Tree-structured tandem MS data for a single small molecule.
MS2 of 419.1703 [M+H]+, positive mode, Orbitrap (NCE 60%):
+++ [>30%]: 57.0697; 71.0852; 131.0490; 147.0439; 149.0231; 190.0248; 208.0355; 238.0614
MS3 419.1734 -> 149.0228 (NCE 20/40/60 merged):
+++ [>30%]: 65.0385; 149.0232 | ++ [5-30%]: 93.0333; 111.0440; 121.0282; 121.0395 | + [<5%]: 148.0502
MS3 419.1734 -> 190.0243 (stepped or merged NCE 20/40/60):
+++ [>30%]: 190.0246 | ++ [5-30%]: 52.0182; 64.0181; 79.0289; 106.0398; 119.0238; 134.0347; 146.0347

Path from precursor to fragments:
C23H23N4O4+ -(C15H19NO)-> C8H4N3O3+
Provide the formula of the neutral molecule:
C23H22N4O4
Structure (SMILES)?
CCOc1ccccc1C1C=C(C(=O)O)Nc2c(C(=O)Nc3cccc(C)c3)cnn21
